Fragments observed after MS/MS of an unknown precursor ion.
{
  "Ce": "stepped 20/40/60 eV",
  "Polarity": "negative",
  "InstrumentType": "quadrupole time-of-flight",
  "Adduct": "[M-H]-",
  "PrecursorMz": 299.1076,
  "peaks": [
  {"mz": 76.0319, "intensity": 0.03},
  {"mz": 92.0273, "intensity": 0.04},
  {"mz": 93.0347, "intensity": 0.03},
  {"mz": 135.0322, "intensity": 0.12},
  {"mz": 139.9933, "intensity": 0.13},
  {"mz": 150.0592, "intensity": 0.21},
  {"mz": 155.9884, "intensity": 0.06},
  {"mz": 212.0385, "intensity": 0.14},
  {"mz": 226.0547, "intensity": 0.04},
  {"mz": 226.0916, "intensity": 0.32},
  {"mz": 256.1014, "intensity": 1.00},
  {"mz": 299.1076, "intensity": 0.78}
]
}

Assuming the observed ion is [M-H]-, M is 299.1076 + 1.0073 = 300.1149 Da.
There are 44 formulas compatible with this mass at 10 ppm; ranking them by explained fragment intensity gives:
C13H20N2O4S +1.7 ppm, 100%
C13H18ClFN4O -1.5 ppm, 94%
C12H18FN4O2P -0.9 ppm, 91%
C14H13FN6O +4.6 ppm, 91%
m/z 139.9933 unexplained by C13H18ClFN4O; explained by C13H20N2O4S as C6H4O2S-.
Of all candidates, C13H20N2O4S explains the product ions best (+1.7 ppm, RDBE 5).
Can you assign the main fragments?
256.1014 C12H18NO3S-, loss of isocyanic acid (CHNO)
226.0916 C11H16NO2S-, loss of C2H3NO2
226.0547 C10H12NO3S-, loss of C3H7NO
150.0592 C5H12NO2S-, loss of C8H7NO2
139.9933 C6H4O2S-, loss of C7H15N2O2
135.0322 C7H5NO2-, loss of C6H14NO2S
76.0319 C6H4-, loss of C7H15N2O4S
Cleaved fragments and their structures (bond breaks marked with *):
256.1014 *c1cc(S(=O)(=O)NC(C)(C)CC)ccc1OC
226.0916 *c1ccc(S(=O)(=O)NC(C)(C)CC)cc1*
226.0547 *c1cc(S(=O)(=O)NC(*)(C)C)ccc1OC
150.0592 *S(=O)(=O)NC(C)(C)CC
Taken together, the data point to 2-methoxy-5-[(2-methylbutan-2-yl)sulfamoyl]benzamide (C13H20N2O4S; NC(=O)c1cc(S(=O)(=O)NC(C)(C)CC)ccc1OC).
